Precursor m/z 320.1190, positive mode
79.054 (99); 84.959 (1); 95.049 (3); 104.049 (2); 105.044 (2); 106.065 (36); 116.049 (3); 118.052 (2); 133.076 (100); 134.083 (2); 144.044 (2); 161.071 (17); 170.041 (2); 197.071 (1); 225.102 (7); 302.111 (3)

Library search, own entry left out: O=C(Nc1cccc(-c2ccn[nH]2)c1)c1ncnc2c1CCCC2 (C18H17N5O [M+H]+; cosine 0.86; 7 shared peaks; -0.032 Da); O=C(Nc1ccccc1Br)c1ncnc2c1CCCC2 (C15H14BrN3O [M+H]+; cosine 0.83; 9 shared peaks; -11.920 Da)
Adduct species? [M+H]+
Possible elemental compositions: C8H19F2N5O4S (-2.7 ppm), C15H23Cl2NO2 (+3.6 ppm), C16H15F2N3O2 (-4.7 ppm); 28 CHNOPSFCl formulas within 5 ppm
Molecular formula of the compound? C16H15F2N3O2
Annotate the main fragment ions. 161.071 C9H9N2O+, 133.076 C8H9N2+, 116.049 C8H6N+, 95.049 C6H7O+, 79.054 C6H7+
Key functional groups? amide, benzene ring, pyrimidine
SMILES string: O=C(Nc1cccc(OC(F)F)c1)c1ncnc2c1CCCC2
What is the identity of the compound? N-[3-(Difluoromethoxy)phenyl]-5,6,7,8-tetrahydroquinazoline-4-carboxamide
MS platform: Orbitrap ID-X
Which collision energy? 60% (normalized)
